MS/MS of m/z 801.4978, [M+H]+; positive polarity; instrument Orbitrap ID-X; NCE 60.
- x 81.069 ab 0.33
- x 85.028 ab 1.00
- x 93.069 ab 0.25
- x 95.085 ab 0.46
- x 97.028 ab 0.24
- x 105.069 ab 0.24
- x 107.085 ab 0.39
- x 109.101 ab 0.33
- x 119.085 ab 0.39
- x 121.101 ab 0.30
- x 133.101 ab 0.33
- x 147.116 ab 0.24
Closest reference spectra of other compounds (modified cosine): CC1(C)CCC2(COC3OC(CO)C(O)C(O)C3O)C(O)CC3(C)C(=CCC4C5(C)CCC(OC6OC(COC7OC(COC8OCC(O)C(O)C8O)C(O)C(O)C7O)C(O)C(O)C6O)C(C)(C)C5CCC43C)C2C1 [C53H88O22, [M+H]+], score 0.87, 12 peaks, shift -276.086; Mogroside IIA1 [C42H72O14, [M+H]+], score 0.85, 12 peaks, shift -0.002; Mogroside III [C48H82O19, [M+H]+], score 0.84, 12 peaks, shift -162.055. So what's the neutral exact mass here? 800.4922. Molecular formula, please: C42H72O14. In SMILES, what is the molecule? CC(CCC(OC1OC(CO)C(O)C(O)C1OC1OC(CO)C(O)C(O)C1O)C(C)(C)O)C1CCC2(C)C3CC=C4C(CCC(O)C4(C)C)C3(C)C(O)CC12C. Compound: Mogroside II-A.
